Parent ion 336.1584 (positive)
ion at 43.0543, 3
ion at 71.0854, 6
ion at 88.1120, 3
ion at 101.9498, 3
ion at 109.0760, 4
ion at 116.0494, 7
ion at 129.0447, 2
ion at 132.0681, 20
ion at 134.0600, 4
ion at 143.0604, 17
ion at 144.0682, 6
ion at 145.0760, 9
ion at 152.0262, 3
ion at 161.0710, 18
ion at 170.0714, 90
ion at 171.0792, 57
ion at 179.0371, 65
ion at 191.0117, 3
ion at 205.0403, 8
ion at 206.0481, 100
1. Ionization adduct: [M+H]+
2. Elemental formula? C16H22ClN5O
3. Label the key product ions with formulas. 206.0481 C10H9ClN3+, 171.0792 C10H9N3+, 170.0714 C10H8N3+, 161.0710 C9H9N2O+, 143.0604 C9H7N2+, 134.0600 C8H8NO+, 132.0681 C8H8N2+, 71.0854 C5H11+
4. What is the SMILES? n1(-c2nc(C)ccc2CNC(=O)NCC(C)(C)C)cc(Cl)cn1
5. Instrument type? Orbitrap ID-X
6. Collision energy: NCE 60%
